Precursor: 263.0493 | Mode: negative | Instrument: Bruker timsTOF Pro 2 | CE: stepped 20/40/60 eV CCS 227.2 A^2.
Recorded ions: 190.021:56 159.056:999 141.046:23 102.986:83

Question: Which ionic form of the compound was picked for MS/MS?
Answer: [M-H]-
Question: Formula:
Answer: C12H12N2O3S
Question: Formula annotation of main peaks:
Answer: 190.021 C9H6N2OS-; 159.056 C9H7N2O-; 102.986 C3H3O2S-
Question: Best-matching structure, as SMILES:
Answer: CC(SCc1nc2ccccc2c(=O)[nH]1)C(=O)O
Question: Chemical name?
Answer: 2-{[(4-oxo-3,4-dihydroquinazolin-2-yl)methyl]sulfanyl}propanoic acid
